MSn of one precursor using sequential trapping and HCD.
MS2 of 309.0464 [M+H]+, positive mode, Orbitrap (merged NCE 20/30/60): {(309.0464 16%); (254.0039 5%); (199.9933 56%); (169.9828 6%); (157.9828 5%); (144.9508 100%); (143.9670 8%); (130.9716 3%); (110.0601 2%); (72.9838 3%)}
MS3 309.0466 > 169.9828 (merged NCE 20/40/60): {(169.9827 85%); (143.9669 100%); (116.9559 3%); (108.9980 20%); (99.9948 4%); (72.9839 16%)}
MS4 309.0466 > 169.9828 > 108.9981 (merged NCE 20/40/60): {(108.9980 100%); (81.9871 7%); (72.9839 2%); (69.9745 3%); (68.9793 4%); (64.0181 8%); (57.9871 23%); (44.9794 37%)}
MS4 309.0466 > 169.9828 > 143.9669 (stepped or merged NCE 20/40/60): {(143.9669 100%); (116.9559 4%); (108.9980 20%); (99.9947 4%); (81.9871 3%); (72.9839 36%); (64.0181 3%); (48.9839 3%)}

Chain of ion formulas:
C14H14ClN2O2S+ -(C7H9NO2)-> C7H5ClNS+ -(C2H2Cl)-> C5H3NS+
C14H14ClN2O2S+ -(C7H9NO2)-> C7H5ClNS+ -(C2H2)-> C5H3ClNS+
Question: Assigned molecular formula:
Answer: C14H13ClN2O2S
Question: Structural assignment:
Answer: Cc1cc(OC2CN(C(=O)c3ccc(Cl)s3)C2)ccn1
